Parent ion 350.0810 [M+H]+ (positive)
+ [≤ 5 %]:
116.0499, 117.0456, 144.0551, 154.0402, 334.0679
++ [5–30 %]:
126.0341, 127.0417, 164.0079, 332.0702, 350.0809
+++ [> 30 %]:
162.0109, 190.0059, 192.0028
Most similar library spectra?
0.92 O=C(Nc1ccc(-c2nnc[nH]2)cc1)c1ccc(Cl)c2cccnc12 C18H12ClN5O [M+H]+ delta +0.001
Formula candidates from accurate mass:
C12H16FN3O6S (-1.9 ppm), C18H12ClN5O (+2.0 ppm), C10H10F3N7O4 (-2.6 ppm), C13H20NO6PS (-3.4 ppm), C14H20ClNO5S (-3.9 ppm); 102 CHNOPSFCl formulas within 10 ppm
Formula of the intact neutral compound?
C18H12ClN5O
Assign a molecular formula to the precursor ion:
C18H13ClN5O+
Best-matching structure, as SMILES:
c1(-c2cccc(NC(=O)c3ccc(Cl)c4cccnc34)c2)nnc[nH]1
Which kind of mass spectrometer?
Bruker timsTOF Pro 2
Which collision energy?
20/40/60 eV combined
CCS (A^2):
184.7
